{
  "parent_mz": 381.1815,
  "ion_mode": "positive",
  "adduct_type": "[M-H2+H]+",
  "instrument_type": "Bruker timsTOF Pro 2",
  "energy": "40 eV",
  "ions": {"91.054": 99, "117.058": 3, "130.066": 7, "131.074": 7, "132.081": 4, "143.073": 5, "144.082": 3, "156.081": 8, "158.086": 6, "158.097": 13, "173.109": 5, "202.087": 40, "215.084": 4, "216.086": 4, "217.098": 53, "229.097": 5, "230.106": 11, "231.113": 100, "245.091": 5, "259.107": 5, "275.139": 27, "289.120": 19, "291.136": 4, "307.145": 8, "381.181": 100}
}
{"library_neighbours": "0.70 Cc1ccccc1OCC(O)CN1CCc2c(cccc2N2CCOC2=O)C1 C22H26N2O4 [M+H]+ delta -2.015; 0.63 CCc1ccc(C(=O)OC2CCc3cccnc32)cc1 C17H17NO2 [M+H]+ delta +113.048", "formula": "C22H26N2O4", "fragments": "275.139 C15H19N2O3+; 231.113 C13H15N2O2+; 217.098 C12H13N2O2+; 202.087 C12H12NO2+; 91.054 C7H7+", "diagnostic_ions": "91.054 = benzyl/tropylium", "smiles": "O=C1OCCN1c1cccc2c1CCN(CC(O)COCc1ccccc1)C2"}
